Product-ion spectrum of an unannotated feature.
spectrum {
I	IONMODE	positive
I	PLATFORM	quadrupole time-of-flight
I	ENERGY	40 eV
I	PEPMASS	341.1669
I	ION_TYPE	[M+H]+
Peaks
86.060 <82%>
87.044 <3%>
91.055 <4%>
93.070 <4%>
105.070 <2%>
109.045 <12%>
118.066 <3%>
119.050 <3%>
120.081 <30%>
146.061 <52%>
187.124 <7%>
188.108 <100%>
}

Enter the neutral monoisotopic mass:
340.1587
What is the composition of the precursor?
C20H22FN2O2+
Annotate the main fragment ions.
120.081 C8H10N+; 109.045 C7H6F+; 86.060 C4H8NO+
Assignment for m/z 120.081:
C8H10N+
Loss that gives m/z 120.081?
C12H12FNO2
Which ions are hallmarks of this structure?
109.045 = fluorobenzyl, 91.055 = benzyl/tropylium
Proposed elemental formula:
C20H21FN2O2
Rings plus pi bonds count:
11
Contained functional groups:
amide; benzene ring; aryl fluoride
Structure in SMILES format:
O=C(Cc1cccc(F)c1)NCCCC(=O)N1Cc2ccccc2C1
